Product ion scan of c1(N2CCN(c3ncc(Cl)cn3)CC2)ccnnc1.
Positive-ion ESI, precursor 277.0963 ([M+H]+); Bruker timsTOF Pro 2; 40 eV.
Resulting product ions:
78.0342 5
81.0453 4
94.0530 31
95.0611 9
105.0449 4
112.9903 19
119.0613 3
122.0718 40
129.0222 3
130.0176 4
140.0023 13
142.0173 5
153.0219 4
154.0175 4
156.0327 8
165.0229 3
167.0250 11
182.0486 100
183.0466 12
277.0955 4
